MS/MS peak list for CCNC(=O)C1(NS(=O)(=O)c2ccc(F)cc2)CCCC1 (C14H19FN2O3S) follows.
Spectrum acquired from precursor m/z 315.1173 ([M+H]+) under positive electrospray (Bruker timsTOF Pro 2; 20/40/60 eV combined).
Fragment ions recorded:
# Abundant (over 30%)
84.081 [C5H10N+]; 95.029 [C6H4F+]; 140.108 [C8H14NO+]; 158.992 [C6H4FO2S+]; 242.065 [C11H13FNO2S+]
# Less abundant (5 to 30%)
72.044 [C3H6NO+]; 75.023 [C6H3+]; 123.035; 142.996 [C6H4FOS+]; 176.018 [C6H7FNO2S+]; 269.112 [C13H18FN2OS+]; 315.118 [C14H20FN2O3S+]
# Low abundance (up to 5%)
67.054 [C5H7+]; 74.015 [C6H2+]; 112.112 [C7H14N+]; 244.062
CCS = 167.1
